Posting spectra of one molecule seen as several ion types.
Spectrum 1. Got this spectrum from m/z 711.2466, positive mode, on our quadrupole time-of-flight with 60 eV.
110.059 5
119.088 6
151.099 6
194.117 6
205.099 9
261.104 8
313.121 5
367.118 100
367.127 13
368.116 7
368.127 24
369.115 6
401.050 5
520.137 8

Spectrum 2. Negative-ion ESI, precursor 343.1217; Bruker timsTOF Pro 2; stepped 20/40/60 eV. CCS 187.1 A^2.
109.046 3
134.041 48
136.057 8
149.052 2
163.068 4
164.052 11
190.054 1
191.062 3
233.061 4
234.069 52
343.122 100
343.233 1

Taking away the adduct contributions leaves 344.1287 from 711.2466 as [2M+Na]+; 344.1290 from 343.1217 as [M-H]-.
Empirical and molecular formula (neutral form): C17H17FN4O3. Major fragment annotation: from the [2M+Na]+ precursor, 367.118 C17H17FN4NaO3+, 110.059 C6H8NO+. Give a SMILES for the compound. Cc1cc(F)ccc1-n1cc(O)c(C(=O)NCc2c(C)noc2C)n1.
